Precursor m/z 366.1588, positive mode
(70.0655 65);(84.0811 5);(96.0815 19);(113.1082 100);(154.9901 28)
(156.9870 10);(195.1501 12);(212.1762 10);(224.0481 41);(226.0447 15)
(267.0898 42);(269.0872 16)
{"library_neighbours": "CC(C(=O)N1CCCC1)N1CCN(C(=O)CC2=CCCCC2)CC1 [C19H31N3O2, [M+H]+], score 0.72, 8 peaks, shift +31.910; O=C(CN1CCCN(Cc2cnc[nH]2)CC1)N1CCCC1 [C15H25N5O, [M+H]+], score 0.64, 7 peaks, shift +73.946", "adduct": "[M+H]+", "formula": "C18H24ClN3O3", "fragments": "267.0898 C13H16ClN2O2+, 224.0481 C11H11ClNO2+, 154.9901 C7H4ClO2+, 113.1082 C6H13N2+, 70.0655 C4H8N+", "smiles": "C1CC(NC(=O)c2cc(Cl)ccc2O)CCN1CC(=O)N1CCCC1", "instrument": "Bruker timsTOF Pro 2", "collision_energy": "40 eV", "ccs": "197.1"}
